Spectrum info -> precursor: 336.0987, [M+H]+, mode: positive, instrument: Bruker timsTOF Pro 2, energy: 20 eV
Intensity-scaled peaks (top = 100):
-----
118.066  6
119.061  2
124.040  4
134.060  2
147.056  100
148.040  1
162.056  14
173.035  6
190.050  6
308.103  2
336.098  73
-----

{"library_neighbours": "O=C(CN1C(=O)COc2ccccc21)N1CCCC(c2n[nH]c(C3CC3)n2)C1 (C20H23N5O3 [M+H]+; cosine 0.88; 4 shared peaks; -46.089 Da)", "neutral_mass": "335.0906", "candidate_formulas": "C18H13N3O4 (+2.4 ppm), C9H19ClFN3O7 (+5.6 ppm), C23H13NO2 (-9.6 ppm); 79 CHNOPSFCl formulas within 10 ppm", "formula": "C18H13N3O4", "smiles": "O=C(O)C1CN(C(=O)c2cc(-c3ccncc3)on2)c2ccccc21"}
